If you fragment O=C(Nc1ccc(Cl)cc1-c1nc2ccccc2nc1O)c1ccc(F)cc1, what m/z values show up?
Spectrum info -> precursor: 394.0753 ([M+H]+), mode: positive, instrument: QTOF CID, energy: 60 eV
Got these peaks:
123.025 100% (C7H4FO+)
95.029 55% (C6H4F+)
75.023 8% (C6H3+)
74.015 4%
